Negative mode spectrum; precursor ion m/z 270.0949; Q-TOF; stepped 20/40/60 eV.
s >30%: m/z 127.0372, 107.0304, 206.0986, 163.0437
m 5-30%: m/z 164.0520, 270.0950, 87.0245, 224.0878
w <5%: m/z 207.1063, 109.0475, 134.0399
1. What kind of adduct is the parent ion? [M-H]-
2. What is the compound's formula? C13H15F2NO3
3. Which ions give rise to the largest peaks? 206.0986 C12H13FNO-; 164.0520 C9H7FNO-; 163.0437 C9H6FNO-; 127.0372 C7H5F2-; 107.0304 C7H4F-
4. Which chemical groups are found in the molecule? carboxylic acid; amide; benzene ring; aryl fluoride
5. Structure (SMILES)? CCCN(CC(=O)O)C(=O)c1cc(F)c(C)cc1F
